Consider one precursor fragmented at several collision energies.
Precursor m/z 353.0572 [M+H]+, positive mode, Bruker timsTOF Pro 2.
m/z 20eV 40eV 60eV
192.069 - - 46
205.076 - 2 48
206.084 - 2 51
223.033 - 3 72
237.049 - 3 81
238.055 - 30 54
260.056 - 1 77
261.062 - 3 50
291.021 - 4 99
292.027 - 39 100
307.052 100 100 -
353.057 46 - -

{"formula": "C16H11F3N2O2S", "smiles": "Cc1ccc(-c2cc(C(F)(F)F)c(C#N)c(SCC(=O)O)n2)cc1", "name": "2-{[3-cyano-6-(4-methylphenyl)-4-(trifluoromethyl)pyridin-2-yl]sulfanyl}acetic acid"}
